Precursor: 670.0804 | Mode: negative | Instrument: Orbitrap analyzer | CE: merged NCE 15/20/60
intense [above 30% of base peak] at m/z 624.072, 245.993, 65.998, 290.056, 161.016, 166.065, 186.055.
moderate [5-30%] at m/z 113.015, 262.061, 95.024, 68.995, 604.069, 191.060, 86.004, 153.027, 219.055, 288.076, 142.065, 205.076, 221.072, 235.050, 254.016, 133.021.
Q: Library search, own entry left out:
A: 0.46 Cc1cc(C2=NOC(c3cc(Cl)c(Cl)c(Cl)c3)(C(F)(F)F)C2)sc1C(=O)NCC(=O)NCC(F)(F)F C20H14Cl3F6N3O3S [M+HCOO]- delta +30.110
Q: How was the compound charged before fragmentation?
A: [M+HCOO]-
Q: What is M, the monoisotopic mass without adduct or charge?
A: 625.0815
Q: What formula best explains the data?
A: C26H17ClF9N3O3
Q: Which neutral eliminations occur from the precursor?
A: CH2O2 (formic acid from the adduct) to 624.072
Q: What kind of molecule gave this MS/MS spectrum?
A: Naphthalenecarboxylic acids and derivatives
Q: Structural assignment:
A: c1cc(C2=NOC(c3cc(Cl)cc(C(F)(F)F)c3)(C(F)(F)F)C2)c2ccccc2c1C(=O)NCC(=O)NCC(F)(F)F
Q: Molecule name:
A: Afoxolaner
